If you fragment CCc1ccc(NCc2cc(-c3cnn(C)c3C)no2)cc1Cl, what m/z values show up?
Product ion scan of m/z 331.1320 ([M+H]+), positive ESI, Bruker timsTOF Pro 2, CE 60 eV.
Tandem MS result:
140.027 999
122.072 643
153.035 464
168.058 295
148.088 240
96.069 231
95.061 159
121.077 110
134.072 100
133.064 83
118.066 82
119.064 70
77.039 63
124.008 59
120.056 59
81.046 57
105.057 56
104.050 56
91.055 53
94.066 51
CCS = 188.7
